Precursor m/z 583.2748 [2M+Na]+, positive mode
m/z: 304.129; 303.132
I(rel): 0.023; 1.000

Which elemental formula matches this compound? C14H20N2O4. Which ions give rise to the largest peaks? 303.132 C14H20N2NaO4+. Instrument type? Bruker timsTOF Pro 2. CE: 20/40/60 eV combined. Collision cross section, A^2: 221.1.
